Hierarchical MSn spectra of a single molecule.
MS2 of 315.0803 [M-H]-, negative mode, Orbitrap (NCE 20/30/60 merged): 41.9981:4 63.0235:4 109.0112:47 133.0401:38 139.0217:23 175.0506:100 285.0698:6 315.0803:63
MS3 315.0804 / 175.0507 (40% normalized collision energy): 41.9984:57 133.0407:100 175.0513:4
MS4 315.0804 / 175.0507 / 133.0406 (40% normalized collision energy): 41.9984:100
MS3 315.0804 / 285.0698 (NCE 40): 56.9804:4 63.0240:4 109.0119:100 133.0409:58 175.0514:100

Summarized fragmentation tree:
C16H15N2O3S-, minus C7H8OS gives C9H7N2O2-, minus C2H2O gives C7H5N2O-
C16H15N2O3S-, minus CH2O gives C15H13N2O2S-
Formula: C16H16N2O3S
Smiles: CC(=O)Nc1cccc(NC(=O)c2cc3c(s2)CCOC3)c1
